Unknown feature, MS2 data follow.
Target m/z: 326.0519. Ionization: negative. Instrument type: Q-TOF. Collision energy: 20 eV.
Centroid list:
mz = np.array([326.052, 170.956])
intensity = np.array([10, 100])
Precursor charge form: [M-H]-. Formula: C13H18BrN3O2. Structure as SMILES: CCC1(NC(=O)Nc2ccncc2Br)CCOCC1.
